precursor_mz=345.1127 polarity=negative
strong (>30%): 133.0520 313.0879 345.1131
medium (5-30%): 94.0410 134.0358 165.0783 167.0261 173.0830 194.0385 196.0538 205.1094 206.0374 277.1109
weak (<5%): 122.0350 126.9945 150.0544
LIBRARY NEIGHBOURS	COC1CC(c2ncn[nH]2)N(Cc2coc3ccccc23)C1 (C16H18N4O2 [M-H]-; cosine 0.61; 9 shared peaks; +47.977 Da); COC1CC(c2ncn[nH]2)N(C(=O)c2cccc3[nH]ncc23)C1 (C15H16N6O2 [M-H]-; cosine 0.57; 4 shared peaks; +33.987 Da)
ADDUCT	[M-H]-
FORMULA	C17H19ClN4O2
SMILES	COC1CC(c2ncn[nH]2)N(CC2=Cc3cc(Cl)ccc3OC2)C1
INSTRUMENT	Bruker timsTOF Pro 2
COLLISION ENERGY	20/40/60 eV combined
CCS	185.1
